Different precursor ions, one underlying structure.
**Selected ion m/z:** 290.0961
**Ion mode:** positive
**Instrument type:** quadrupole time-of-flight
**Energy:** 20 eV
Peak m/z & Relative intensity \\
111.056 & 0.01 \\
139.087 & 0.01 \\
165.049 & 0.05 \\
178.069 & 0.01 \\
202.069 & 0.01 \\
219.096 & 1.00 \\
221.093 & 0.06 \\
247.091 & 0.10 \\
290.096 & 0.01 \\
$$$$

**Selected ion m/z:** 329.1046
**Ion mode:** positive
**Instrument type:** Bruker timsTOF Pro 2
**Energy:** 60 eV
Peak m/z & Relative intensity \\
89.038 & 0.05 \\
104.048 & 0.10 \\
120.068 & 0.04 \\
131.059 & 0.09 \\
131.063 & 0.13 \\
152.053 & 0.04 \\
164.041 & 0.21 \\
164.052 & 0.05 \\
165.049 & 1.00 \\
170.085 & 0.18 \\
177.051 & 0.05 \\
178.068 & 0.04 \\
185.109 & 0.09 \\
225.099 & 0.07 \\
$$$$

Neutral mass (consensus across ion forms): 306.1154 from 290.0961 as [M+H-NH3]+; 306.1154 from 329.1046 as [M+Na]+
1. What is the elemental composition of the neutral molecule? C14H18N4O2S
2. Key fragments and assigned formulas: from the [M+H-NH3]+ precursor, 247.091 C13H15N2OS+, 219.096 C12H15N2S+, 165.049 C8H9N2S+
3. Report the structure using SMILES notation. Cc1cc(C)c(C#N)c(SC(C(=O)NC(N)=O)C(C)C)n1
4. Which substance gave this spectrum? {2-[(3-cyano-4,6-dimethylpyridin-2-yl)sulfanyl]-3-methylbutanoyl}urea
